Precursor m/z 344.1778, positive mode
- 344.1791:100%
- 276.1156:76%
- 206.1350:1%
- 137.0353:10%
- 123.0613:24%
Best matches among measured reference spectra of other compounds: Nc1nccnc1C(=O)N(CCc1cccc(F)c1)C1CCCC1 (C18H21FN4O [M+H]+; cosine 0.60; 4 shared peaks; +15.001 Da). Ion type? [M+H]+. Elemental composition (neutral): C19H22FN3O2. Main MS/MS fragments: 276.1156 C14H15FN3O2+; 137.0353 C6H5N2O2+; 123.0613 C8H8F+. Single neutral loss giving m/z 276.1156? C5H8. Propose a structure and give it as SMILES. Cn1nc(C(=O)N(CCc2ccc(F)cc2)C2CCCC2)ccc1=O. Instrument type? Bruker timsTOF Pro 2. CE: 20 eV. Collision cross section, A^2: 176.6.
